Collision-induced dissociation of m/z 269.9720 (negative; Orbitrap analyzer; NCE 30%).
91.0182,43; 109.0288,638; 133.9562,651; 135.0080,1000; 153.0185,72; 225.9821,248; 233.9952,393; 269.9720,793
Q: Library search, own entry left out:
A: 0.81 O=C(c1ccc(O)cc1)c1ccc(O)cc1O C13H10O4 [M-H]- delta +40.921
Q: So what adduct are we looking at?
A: [M-H]-
Q: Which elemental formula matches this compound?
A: C11H7Cl2NO3
Q: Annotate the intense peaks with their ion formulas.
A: 233.9952 C11H5ClNO3-; 225.9821 C10H6Cl2NO-; 135.0080 C7H3O3-; 133.9562 C4H2Cl2N-; 109.0288 C6H5O2-
Q: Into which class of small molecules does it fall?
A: Organooxygen compounds
Q: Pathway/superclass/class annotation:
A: Alkaloids; Proline alkaloids; Pyrrole alkaloids
Q: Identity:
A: Pyoluteorin
Q: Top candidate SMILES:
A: c1ccc(O)c(C(=O)c2cc(Cl)c(Cl)[nH]2)c1O
Q: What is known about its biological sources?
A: Pseudomonas fluorescens, Pseudomonas aeruginosa
